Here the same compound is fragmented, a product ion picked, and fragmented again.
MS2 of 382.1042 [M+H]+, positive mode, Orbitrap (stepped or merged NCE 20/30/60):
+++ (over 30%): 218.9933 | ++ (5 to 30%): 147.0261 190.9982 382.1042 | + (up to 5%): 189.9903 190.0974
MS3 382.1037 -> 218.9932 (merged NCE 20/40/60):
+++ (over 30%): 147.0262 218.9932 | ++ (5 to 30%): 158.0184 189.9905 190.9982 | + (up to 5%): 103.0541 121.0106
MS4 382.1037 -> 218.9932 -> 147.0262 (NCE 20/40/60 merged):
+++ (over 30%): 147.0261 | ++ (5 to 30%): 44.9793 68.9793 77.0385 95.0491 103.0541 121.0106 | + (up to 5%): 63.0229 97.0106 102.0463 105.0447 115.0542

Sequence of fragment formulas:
C20H20N3OS2+ -(C9H13N3)-> C11H7OS2+
1. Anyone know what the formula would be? C20H19N3OS2
2. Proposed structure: O=C(c1cc2c(s1)-c1ccsc1CC2)N1CCN(c2ccccn2)CC1
